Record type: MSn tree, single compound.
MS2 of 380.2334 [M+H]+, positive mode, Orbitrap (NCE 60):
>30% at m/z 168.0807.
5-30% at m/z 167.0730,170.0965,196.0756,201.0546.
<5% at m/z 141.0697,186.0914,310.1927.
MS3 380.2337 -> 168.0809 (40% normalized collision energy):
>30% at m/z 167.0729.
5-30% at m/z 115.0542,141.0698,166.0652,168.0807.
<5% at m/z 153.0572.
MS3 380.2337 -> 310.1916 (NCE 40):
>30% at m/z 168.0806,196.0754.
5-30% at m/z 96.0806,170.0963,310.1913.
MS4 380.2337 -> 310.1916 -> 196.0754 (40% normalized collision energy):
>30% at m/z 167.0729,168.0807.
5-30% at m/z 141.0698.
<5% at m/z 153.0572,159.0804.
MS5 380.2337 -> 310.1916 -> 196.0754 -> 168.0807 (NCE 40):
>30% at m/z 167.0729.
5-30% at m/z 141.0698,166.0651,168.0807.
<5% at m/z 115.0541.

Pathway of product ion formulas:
C23H30N3O2+ -(C11H20N2O2)-> C12H10N+
C23H30N3O2+ -(C4H6O)-> C19H24N3O+ -(C6H14N2)-> C13H10NO+ -(CO)-> C12H10N+
{"formula": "C23H29N3O2", "smiles": "CC(C)C(=O)NCC1CCCN(C(=O)c2c3c(nc4ccccc24)CCC3)C1"}
